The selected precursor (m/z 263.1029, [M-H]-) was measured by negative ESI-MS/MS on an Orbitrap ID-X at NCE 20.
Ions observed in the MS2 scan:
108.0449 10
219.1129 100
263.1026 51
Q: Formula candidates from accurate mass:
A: C7H17N6O3P (+0.8 ppm), C14H17FN2S (+2.0 ppm), C11H18F2N2OS (-2.3 ppm), C13H16N2O4 (-3.1 ppm), C12H19F2O2P (+4.2 ppm); 9 CHNOPSFCl formulas within 5 ppm
Q: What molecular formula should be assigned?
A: C13H16N2O4
Q: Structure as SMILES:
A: Cn1ccc(C(=O)N2CCCC(C(=O)O)C2)cc1=O
Q: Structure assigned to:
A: 1-(1-methyl-2-oxo-1,2-dihydropyridine-4-carbonyl)piperidine-3-carboxylic acid
